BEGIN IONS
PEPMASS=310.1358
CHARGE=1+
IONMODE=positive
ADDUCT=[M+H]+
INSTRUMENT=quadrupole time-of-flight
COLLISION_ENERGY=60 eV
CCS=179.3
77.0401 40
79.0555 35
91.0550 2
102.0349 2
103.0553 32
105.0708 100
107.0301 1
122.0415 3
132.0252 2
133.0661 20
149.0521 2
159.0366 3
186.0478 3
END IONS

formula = C18H16FN3O
smiles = c1cc(C(=O)Nc2c[nH]nc2-c2ccccc2F)c(C)cc1C
